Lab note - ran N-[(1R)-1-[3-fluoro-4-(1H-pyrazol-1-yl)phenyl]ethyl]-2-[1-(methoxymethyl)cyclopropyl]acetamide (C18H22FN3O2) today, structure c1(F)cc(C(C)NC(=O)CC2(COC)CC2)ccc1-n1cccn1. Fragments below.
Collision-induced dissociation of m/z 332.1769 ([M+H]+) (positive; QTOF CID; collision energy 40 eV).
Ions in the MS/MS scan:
> 189.083 | 999
> 162.072 | 83
> 142.066 | 60
> 169.077 | 52
> 174.059 | 39
> 115.055 | 35
> 148.056 | 32
> 112.076 | 29
> 135.061 | 23
CCS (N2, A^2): 185.0
